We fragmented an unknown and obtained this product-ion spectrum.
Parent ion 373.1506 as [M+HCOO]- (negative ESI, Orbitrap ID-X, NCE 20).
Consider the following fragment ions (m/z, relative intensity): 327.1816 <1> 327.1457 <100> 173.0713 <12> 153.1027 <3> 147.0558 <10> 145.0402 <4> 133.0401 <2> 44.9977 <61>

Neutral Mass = 328.1535
Formula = C17H20N4O3
Rdbe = 10
Smiles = O=C(C1CC1)N1CCN(C(=O)C2CC(=O)Nc3ncccc32)CC1
